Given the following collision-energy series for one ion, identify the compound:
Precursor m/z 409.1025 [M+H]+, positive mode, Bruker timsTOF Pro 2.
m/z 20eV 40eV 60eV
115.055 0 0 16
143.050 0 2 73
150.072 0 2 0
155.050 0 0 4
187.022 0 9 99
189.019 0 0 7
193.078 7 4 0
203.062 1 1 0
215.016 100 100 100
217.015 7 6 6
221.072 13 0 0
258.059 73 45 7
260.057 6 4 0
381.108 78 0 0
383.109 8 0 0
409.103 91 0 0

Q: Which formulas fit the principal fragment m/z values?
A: 381.108 C21H18FN2O2S+; 221.072 C11H10FN2O2+; 215.016 C12H7O2S+
Q: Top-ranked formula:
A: C22H17FN2O3S
Q: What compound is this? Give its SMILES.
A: O=C1NCCN(C(=O)c2cc3c(s2)-c2ccccc2OC3)C1c1ccccc1F
